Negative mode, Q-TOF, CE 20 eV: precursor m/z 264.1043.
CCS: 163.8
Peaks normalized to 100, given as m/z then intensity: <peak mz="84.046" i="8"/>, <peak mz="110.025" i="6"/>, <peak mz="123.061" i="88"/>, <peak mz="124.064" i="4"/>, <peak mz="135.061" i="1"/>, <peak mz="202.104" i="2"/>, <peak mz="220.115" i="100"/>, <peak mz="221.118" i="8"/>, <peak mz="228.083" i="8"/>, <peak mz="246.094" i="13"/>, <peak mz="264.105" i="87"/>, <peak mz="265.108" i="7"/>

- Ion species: [M-H]-
- Neutral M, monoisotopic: 265.1114
- What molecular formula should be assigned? C14H16FNO3
- What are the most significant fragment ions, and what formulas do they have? 246.094 C14H13FNO2-; 220.115 C13H15FNO-; 123.061 C8H8F-
- Write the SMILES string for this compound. Cc1cc(F)ccc1CCNC(=O)C1CC1C(=O)O
